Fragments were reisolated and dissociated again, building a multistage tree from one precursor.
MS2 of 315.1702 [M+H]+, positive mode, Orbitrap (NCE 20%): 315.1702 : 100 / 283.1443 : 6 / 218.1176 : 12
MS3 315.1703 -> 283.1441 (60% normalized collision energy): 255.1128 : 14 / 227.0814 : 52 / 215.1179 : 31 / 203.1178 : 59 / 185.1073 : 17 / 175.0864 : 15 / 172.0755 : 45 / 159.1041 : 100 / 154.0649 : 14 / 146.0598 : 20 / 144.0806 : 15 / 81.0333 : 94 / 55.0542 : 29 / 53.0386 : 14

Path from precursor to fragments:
C18H23N2O3+ -(CH4O)-> C17H19N2O2+
- Candidate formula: C18H22N2O3
- Any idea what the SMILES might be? COC1CCN(c2ccc(C(=O)NCc3ccco3)cc2)CC1
